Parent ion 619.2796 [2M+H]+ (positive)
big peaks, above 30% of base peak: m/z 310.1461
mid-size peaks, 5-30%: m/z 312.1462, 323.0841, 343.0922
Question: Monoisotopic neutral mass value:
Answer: 309.1365
Question: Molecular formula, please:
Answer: C19H19NO3
Question: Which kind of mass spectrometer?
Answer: Bruker timsTOF Pro 2
Question: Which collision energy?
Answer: 20 eV
Question: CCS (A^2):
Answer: 233.6
